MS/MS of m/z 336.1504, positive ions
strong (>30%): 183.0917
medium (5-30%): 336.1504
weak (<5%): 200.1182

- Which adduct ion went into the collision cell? [M+H]+
- Formula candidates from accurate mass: C20H18FN3O (-0.8 ppm), C9H23F2N5O4S (-2.3 ppm), C15H18F5N3 (+3.1 ppm), C13H15F2N9 (+3.8 ppm), C15H27ClNO3P (+4.2 ppm); 23 CHNOPSFCl formulas within 5 ppm
- Which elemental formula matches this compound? C20H18FN3O
- Determine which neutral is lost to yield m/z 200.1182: C8H5FO
- Assigned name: 2-(2-FLUOROPHENYL)-1-{4-PHENYL-1H,4H,5H,6H,7H-IMIDAZO[4,5-C]PYRIDIN-5-YL}ETHAN-1-ONE
- Propose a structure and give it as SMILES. O=C(Cc1ccccc1F)N1CCc2[nH]cnc2C1c1ccccc1
- MS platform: Orbitrap ID-X
- Energy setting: NCE 20
